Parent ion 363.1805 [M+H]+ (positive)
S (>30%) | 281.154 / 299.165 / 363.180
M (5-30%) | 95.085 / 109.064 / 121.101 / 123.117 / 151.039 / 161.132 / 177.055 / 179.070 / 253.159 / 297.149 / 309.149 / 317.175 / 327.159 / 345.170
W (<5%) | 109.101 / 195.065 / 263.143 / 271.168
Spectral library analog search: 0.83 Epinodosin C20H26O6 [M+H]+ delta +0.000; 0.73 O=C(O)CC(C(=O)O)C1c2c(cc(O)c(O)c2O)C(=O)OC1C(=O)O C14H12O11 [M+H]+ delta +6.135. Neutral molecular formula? C20H26O6. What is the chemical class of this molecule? Lipids and lipid-like molecules > Prenol lipids. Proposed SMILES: C=C1C(=O)C23C(=O)OC4CCC(C)(C)C5C(O)OCC45C2CCC1C3O. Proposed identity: Enmein, 13-deoxy-19-hydroxy-, (19R)-. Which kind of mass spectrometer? Orbitrap ID-X. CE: NCE 20%.
